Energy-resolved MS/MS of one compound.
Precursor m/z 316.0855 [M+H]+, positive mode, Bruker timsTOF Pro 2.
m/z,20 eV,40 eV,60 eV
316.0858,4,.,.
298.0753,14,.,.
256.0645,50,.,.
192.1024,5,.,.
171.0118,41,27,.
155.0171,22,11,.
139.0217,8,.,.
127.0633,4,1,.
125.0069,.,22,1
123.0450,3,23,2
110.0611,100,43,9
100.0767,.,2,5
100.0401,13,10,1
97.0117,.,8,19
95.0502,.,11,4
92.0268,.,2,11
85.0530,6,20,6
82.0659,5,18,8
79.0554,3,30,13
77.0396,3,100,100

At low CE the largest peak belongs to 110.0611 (C6H8NO+); by high CE, 77.0396 (C6H5+) is largest.
Molecular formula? C13H17NO6S. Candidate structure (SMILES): C1C(CC(=O)O)OCCN1S(=O)(=O)c1ccccc1OC. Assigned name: 2-[4-(2-methoxybenzenesulfonyl)morpholin-2-yl]acetic acid.
